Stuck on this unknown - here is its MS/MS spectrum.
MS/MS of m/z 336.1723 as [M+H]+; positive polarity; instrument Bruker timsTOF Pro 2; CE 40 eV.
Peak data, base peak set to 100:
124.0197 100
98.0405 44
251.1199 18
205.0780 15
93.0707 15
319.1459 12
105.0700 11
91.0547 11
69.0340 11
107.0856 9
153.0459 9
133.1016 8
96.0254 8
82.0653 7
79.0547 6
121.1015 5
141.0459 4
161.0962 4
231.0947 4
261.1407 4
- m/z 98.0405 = C5H5FN+
- Loss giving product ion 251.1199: C4H7NO
- What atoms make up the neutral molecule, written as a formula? C17H22FN3O3
- Ring/double-bond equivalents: 8
- Which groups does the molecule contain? amide, pyridine, piperidine, aryl fluoride
- Write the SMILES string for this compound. O1CCC(C(N)=O)C1CC1CCN(C(=O)c2ccncc2F)CC1
- Name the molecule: (2R,3R)-2-{[1-(3-fluoropyridine-4-carbonyl)piperidin-4-yl]methyl}oxolane-3-carboxamide
